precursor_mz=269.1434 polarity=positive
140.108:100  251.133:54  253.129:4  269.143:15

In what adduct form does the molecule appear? [M+H]+
Neutral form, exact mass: 268.1358
State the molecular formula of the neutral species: C12H20N4OS
Sum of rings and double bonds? 5
Give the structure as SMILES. CCc1nsc(NCC(C)N2CCCCC2=O)n1
Which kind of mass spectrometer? Bruker timsTOF Pro 2
Energy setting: 20 eV
Collision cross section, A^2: 160.9
